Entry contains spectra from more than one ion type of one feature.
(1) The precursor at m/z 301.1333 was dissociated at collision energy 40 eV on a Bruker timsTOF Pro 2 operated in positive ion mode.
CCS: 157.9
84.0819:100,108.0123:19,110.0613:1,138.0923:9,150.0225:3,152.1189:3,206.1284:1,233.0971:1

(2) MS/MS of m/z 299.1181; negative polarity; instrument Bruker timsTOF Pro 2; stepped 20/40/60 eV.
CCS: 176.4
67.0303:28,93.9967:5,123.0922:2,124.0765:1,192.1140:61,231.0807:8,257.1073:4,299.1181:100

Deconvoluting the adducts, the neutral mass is 300.1260 from 301.1333 as [M+H]+, 300.1254 from 299.1181 as [M-H]-.
- Neutral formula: C12H20N4O3S
- Fragment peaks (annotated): from the [M-H]- precursor, 257.1073 C10H17N4O2S-, 231.0807 C9H15N2O3S-, 192.1140 C10H14N3O-, 93.9967 CH4NO2S-, 67.0303 C3H3N2-
- Identify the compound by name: N-{3-oxo-3-[3-(1H-pyrazol-1-yl)piperidin-1-yl]propyl}methanesulfonamide
- SMILES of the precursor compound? CS(=O)(=O)NCCC(=O)N1CCCC(n2cccn2)C1
